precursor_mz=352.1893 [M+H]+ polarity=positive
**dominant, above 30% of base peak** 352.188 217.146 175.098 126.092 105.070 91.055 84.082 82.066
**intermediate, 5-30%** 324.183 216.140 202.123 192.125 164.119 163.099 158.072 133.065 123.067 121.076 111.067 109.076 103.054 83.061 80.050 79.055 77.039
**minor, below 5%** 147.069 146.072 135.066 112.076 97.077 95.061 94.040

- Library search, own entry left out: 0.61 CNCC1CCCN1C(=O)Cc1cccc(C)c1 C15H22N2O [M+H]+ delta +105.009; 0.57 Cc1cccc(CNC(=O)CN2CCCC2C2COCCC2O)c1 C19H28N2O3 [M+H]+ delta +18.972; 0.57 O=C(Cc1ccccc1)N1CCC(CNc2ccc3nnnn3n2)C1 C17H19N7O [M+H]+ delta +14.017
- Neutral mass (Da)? 351.1808
- Possible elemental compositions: C12H23F2N7O3 (-2.9 ppm), C14H26F5NO3 (-3.6 ppm), C18H21N7O (+3.6 ppm), C19H26FNO4 (-7.3 ppm); 38 CHNOPSFCl formulas within 10 ppm
- From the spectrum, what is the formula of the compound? C18H21N7O
- Putative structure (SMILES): O=C(CCc1ccccc1)N1CCC(Nc2ccc3nnnn3n2)CC1
- Instrument: Bruker timsTOF Pro 2
- Which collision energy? stepped 20/40/60 eV
- Collision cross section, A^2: 179.9
